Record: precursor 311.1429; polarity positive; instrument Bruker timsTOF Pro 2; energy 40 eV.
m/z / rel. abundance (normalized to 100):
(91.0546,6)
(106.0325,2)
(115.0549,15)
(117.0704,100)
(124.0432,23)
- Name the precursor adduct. [M+H]+
- Proposed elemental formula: C15H22N2O3S
- Product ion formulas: 124.0432 C3H10NO2S+; 117.0704 C9H9+; 115.0549 C9H7+; 91.0546 C7H7+
- What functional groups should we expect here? amide; sulfone; tertiary amine; benzene ring
- Which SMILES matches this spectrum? CN(CCS(=O)(=O)CCC(N)=O)C1CCc2ccccc21
